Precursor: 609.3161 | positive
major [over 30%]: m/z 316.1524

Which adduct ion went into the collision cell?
[2M+Na]+
Identify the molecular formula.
C16H23NO4
Formula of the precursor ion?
C32H46N2NaO8+
Peak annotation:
316.1524 C16H23NNaO4+
Instrument:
Bruker timsTOF Pro 2
Energy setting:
20/40/60 eV combined
Collision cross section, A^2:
250.8
